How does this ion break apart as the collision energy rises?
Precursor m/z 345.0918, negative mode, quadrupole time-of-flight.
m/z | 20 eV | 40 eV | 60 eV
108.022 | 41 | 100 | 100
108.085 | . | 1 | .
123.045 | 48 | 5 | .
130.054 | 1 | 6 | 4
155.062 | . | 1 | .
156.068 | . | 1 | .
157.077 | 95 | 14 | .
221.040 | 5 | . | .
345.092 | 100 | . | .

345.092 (C17H17N2O4S-) is most intense at low collision energy but is overtaken by 108.022 (C6H4O2-) at high collision energy.
adduct	[M-H]-
fragments	123.045 C7H7O2-; 108.022 C6H4O2-
formula	C17H18N2O4S
smiles	COc1ccc(OCCS(=O)(=O)Nc2ccc(CC#N)cc2)cc1
